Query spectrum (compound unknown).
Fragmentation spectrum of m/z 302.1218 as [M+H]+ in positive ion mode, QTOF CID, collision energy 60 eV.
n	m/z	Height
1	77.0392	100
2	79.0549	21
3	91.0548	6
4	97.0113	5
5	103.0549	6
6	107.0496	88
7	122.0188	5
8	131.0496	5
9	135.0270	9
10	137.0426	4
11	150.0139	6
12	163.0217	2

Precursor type [M+H]+; M(neutral) = 302.1218 - 1.0073 = 301.1145 Da.
Elemental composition C17H19NO2S (+2.9 ppm, RDBE 9), picked from 35 formulas within 10 ppm.
Can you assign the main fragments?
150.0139 C8H6OS+, loss of C9H14NO
135.0270 C8H7S+, loss of C9H13NO2
107.0496 C7H7O+, loss of C10H13NOS
79.0549 C6H7+, loss of C11H13NO2S
77.0392 C6H5+, loss of C11H15NO2S; phenyl
This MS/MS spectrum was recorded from c1ccc(CN(C)C(=O)C2CC2c2ccc(C)s2)cc1O, which has the formula C17H19NO2S.
A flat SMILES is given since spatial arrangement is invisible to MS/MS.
